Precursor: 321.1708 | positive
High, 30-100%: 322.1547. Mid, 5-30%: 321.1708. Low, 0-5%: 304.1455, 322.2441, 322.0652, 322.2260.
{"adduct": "[M+H]+", "formula": "C19H20N4O", "smiles": "NC(=O)c1cccc2cn(-c3ccc(C4CCCNC4)cc3)nc12", "name": "Niraparib", "instrument": "Orbitrap ID-X", "collision_energy": "20% (normalized)"}
